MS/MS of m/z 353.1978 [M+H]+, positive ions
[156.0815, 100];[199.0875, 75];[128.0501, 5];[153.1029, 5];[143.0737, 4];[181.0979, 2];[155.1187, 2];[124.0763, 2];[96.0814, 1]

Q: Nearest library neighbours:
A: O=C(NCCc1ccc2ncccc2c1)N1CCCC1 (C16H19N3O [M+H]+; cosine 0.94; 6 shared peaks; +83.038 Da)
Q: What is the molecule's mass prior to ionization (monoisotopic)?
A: 352.1899
Q: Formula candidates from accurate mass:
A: C20H24N4O2 (+1.7 ppm), C20H32OS2 (+3.0 ppm), C15H25ClN8 (+4.1 ppm), C14H29ClN4O4 (+7.9 ppm), C25H24N2 (-9.7 ppm); 42 CHNOPSFCl formulas within 10 ppm
Q: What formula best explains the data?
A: C20H24N4O2
Q: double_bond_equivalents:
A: 11
Q: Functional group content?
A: lactam; urea; benzene ring; pyridine; piperidine
Q: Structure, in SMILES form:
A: CN1CC2C(CCCN2C(=O)NCCc2ccc3ccccc3n2)C1=O
Q: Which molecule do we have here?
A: (4aR,7aS)-6-methyl-5-oxo-N-[2-(quinolin-2-yl)ethyl]-octahydro-1H-pyrrolo[3,4-b]pyridine-1-carboxamide
Q: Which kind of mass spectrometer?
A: Bruker timsTOF Pro 2
Q: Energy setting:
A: 40 eV
Q: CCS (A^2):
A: 188.6
